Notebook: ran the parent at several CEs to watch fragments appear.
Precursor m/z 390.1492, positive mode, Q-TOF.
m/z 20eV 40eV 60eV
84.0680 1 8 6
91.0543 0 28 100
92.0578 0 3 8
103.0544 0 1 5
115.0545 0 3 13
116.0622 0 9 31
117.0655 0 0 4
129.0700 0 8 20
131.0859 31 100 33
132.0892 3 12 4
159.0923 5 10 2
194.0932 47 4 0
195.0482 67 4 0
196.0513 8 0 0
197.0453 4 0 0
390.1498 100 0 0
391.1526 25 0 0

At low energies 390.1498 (C19H24N3O4S+) dominates the spectrum; 91.0543 (C7H7+) does so at high energies.
Precursor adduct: [M+H]+. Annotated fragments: 195.0482 C10H11O2S+, 194.0932 C9H12N3O2+, 131.0859 C10H11+, 129.0700 C10H9+, 116.0622 C9H8+, 115.0545 C9H7+, 91.0543 C7H7+. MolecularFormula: C19H23N3O4S. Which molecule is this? 1-(3-methyl-1,2-oxazole-5-carbonyl)-4-(5,6,7,8-tetrahydronaphthalene-2-sulfonyl)piperazine. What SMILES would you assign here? Cc1cc(C(=O)N2CCN(S(=O)(=O)c3ccc4c(c3)CCCC4)CC2)on1.
